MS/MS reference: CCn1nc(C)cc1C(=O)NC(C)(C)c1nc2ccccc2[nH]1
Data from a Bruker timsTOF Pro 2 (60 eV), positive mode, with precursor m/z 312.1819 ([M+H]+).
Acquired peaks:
Big peaks (>30%):
159.092, 119.061, 92.050
Mid-size peaks (5-30%):
143.061, 131.061, 109.040
Small peaks (<5%):
158.084, 144.068, 137.071, 118.053, 65.039
